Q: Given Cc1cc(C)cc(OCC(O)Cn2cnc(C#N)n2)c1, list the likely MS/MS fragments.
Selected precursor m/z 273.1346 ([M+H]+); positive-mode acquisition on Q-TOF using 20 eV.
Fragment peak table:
[
mz: 95.036, int: 5
mz: 105.071, int: 2
mz: 123.081, int: 3
mz: 133.102, int: 4
mz: 135.081, int: 6
mz: 151.062, int: 100
mz: 161.097, int: 11
mz: 273.135, int: 3
]
Collision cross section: 167.2
